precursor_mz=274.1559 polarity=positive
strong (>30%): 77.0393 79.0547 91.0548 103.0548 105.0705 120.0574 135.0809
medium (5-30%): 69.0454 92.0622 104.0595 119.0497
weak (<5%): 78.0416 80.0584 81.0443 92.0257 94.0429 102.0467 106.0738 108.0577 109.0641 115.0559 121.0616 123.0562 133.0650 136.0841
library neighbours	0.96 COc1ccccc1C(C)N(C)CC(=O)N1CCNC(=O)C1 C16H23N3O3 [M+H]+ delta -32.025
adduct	[M+H]+
formula	C15H19N3O2
smiles	COc1ccc(CCNC(=O)CCn2cccn2)cc1
name	N-[2-(4-methoxyphenyl)ethyl]-3-(1H-pyrazol-1-yl)propanamide
instrument	Bruker timsTOF Pro 2
collision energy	60 eV
ccs	161.5
